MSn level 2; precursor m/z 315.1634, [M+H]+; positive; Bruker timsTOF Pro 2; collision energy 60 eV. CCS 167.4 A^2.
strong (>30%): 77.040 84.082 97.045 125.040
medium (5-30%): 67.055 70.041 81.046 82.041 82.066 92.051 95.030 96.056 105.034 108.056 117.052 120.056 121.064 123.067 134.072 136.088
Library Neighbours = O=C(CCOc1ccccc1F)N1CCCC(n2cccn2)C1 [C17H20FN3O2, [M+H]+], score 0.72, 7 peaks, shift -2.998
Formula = C14H20F2N4O2
Smiles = O=C(N1CCCCC1c1nc[nH]n1)C(F)(F)C1(O)CCCC1
Name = 2,2-difluoro-2-(1-hydroxycyclopentyl)-1-[2-(1H-1,2,4-triazol-3-yl)piperidin-1-yl]ethan-1-one
